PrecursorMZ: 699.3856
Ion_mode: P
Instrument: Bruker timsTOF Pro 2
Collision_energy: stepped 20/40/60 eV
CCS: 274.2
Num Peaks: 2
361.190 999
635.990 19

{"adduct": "[2M+Na]+", "neutral_mass": "338.1994", "formula": "C21H26N2O2", "fragments": "361.190 C21H26N2NaO2+"}
